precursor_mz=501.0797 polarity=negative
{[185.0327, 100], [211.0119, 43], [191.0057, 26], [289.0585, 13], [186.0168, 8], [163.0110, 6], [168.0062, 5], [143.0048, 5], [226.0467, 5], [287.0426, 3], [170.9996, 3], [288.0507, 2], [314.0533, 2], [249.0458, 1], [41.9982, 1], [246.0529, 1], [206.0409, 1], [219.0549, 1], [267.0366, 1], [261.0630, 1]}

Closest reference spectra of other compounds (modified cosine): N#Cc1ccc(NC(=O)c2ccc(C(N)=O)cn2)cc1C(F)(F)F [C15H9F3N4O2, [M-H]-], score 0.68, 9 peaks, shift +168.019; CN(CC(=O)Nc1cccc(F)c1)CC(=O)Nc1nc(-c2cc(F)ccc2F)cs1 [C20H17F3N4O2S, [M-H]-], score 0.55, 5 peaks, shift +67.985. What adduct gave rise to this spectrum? [M-H]-. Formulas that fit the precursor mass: C18H15ClN10O6 (+1.0 ppm), C24H12F6N4O2 (+1.1 ppm), C19H22ClF3O10 (+3.2 ppm); 281 CHNOPSFCl formulas within 5 ppm. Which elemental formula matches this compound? C24H12F6N4O2. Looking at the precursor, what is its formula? C24H11F6N4O2-. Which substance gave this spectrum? DJ-V-159. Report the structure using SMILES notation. N#Cc1ccc(NC(=O)c2cccc(C(=O)Nc3ccc(C#N)c(C(F)(F)F)c3)c2)cc1C(F)(F)F. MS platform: Orbitrap ID-X. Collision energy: NCE 60%.
